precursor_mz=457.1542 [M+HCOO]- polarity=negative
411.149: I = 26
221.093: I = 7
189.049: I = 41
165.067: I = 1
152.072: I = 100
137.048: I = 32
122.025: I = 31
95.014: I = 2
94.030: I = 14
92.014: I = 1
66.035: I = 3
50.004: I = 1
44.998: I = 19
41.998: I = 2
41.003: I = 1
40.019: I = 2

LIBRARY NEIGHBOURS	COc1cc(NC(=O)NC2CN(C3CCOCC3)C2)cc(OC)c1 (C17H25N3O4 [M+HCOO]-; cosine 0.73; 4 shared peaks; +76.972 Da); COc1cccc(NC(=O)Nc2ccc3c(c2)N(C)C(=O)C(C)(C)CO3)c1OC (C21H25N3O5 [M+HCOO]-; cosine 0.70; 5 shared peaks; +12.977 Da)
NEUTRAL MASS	412.1569
CANDIDATE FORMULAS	C13H28N6O5S2 (-0.6 ppm), C15H27Cl2FN6O2 (+0.8 ppm), C21H24N4O3S (-2.2 ppm), C19H29ClF3O2P (+3.4 ppm), C17H26ClN6O2P (+4.0 ppm); 79 CHNOPSFCl formulas within 5 ppm
FORMULA	C21H24N4O3S
FRAGMENTS	189.049 C10H9N2S-; 152.072 C8H10NO2-; 137.048 C7H7NO2-
SMILES	COc1cccc(NC(=O)NCCn2nc(-c3ccsc3)cc2C2CC2)c1OC
INSTRUMENT	Orbitrap ID-X, MSn scans merged into one pseudo-MS2
COLLISION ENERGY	stepped or merged NCE 15/20/40/60
